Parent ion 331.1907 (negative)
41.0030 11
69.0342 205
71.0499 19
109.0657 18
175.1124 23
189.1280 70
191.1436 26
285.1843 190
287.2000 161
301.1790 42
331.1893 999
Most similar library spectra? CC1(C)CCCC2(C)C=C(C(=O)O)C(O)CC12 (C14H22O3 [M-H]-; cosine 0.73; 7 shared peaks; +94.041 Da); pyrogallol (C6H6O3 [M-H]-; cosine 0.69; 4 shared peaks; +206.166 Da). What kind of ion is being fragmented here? [M-H]-. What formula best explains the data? C20H28O4. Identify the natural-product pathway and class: Terpenoids > Diterpenoids. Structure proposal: CC1CC(O)C2(C)C(C(=O)O)=CCCC2C1(C)CCc1ccoc1. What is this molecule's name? 5-[2-(FURAN-3-YL)ETHYL]-8-HYDROXY-5,6,8A-TRIMETHYL-3,4,4A,6,7,8-HEXAHYDRONAPHTHALENE-1-CARBOXYLIC ACID. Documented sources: Duranta erecta, Dodonaea viscosa. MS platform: Orbitrap ID-X, MSn scans merged into one pseudo-MS2. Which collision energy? stepped or merged NCE 20/40/45/60.
